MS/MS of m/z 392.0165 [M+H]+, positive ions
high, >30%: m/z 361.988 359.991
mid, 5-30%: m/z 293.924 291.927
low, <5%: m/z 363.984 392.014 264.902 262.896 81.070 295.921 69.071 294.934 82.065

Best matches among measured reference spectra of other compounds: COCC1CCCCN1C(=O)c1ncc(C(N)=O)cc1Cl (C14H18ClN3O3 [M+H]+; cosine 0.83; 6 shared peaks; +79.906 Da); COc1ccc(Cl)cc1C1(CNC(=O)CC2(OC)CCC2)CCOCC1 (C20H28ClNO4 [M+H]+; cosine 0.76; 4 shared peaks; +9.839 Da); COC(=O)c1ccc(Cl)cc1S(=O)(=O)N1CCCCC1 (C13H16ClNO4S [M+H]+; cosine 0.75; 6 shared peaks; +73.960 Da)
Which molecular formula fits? C14H18BrNO5S
Formula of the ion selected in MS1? C14H19BrNO5S+
2D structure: COC1CN(S(=O)(=O)c2ccc(C(=O)O)c(Br)c2)CCC1C
Instrument: Bruker timsTOF Pro 2
Which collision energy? 20 eV
Collision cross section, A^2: 177.1
